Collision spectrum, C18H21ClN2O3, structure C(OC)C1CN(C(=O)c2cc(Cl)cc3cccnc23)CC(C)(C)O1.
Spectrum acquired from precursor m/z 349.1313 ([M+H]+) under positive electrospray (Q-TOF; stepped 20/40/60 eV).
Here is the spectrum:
190.006	100	C10H5ClNO+
162.011	61	C9H5ClN+
349.132	36	C18H22ClN2O3+
331.121	31	C18H20ClN2O2+
127.042	14	C9H5N+
142.123	9	C8H16NO+
126.034	5	C9H4N+
84.081	4	C5H10N+
277.075	3	C14H14ClN2O2+
71.050	2	C4H7O+
Ion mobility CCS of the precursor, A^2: 181.2
